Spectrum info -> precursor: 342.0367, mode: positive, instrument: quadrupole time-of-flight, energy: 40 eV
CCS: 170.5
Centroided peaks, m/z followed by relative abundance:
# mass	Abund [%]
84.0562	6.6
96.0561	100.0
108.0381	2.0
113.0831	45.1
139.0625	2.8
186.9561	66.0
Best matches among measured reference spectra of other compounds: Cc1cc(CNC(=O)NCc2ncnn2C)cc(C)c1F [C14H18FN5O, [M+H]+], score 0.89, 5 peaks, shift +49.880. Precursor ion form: [M+H]+. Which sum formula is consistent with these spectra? C12H13BrFN5O. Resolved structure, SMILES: Cc1n[nH]c(CNC(=O)NCc2ccc(F)cc2Br)n1.
